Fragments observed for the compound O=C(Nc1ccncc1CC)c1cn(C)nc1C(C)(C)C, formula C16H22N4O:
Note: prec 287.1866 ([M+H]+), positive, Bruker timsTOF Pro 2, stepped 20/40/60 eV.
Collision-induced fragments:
95.061:3[C5H7N2+] 106.066:3[C7H8N+] 107.061:3[C6H7N2+] 121.076:5[C7H9N2+] 122.084:5[C7H10N2+] 123.056:12[C6H7N2O+] 123.092:3[C7H11N2+] 124.076:5 147.092:5[C9H11N2+] 150.079:4[C8H10N2O+] 165.103:100[C9H13N2O+] 287.187:26[C16H23N4O+]
